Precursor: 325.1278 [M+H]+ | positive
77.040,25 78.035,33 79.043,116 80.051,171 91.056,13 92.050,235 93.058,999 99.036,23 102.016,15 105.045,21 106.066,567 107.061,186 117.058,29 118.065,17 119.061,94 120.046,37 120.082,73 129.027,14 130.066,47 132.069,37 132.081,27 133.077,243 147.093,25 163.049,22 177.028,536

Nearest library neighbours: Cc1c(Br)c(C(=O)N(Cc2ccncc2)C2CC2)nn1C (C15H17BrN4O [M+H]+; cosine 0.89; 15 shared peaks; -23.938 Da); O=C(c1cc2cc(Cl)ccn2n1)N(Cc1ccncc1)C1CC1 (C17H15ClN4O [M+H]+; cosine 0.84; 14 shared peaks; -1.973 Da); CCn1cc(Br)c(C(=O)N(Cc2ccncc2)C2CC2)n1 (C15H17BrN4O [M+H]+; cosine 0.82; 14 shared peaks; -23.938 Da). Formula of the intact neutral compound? C15H15F3N4O. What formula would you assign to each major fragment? 177.028 C6H4F3N2O+; 120.046 C7H6NO+. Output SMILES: C1CC1N(Cc1ccncc1)C(=O)c1cc(C(F)(F)F)n(C)n1. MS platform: Bruker timsTOF Pro 2. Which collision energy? 60 eV. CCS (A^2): 176.9.
